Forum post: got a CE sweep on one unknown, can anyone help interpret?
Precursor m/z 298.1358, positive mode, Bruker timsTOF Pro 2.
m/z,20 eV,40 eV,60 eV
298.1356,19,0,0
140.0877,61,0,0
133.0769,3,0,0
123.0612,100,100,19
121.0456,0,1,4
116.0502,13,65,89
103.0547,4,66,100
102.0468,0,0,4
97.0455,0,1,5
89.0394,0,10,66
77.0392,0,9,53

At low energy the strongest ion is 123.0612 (C8H8F+), but at high energy 103.0547 (C8H7+) outgrows it.
adduct	[M+H]+
formula	C17H16FN3O
name	1-[(4-cyanophenyl)methyl]-3-[2-(3-fluorophenyl)ethyl]urea
smiles	N#Cc1ccc(CNC(=O)NCCc2cccc(F)c2)cc1
